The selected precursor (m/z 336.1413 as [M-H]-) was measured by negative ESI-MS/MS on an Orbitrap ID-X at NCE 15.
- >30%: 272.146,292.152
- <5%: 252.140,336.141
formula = C18H21F2NO3
fragments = 292.152 C17H20F2NO-, 272.146 C17H19FNO-
smiles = O=C(C1CCC(F)(F)CC1)N1CCC(C(=O)O)(c2ccccc2)C1
